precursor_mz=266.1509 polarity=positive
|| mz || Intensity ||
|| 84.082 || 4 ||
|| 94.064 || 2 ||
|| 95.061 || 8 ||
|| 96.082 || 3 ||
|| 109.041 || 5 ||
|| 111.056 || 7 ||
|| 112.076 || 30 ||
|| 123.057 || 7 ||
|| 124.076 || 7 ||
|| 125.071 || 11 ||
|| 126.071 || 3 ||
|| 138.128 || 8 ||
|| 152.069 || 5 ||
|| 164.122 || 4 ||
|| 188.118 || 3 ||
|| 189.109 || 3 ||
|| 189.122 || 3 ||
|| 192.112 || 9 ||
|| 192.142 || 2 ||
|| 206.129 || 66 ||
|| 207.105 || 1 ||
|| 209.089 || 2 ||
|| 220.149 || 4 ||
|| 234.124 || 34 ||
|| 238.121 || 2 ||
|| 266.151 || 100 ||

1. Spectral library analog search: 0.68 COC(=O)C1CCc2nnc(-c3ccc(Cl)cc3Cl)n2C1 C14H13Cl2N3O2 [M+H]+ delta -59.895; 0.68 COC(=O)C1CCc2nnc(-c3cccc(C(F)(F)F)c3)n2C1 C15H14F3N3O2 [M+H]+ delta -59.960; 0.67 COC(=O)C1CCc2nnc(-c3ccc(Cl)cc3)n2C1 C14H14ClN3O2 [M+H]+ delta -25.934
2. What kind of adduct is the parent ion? [M+H]+
3. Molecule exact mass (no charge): 265.1426
4. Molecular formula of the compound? C13H19N3O3
5. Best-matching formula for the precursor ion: C13H20N3O3+
6. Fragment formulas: 234.124 C12H16N3O2+; 206.129 C11H16N3O+; 192.112 C10H14N3O+; 125.071 C6H9N2O+; 112.076 C6H10NO+
7. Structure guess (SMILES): COC(C(=O)N1CCC2CC2(O)C1)c1cnn(C)c1
8. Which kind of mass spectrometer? Bruker timsTOF Pro 2
9. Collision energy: 20 eV
10. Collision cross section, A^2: 163.3
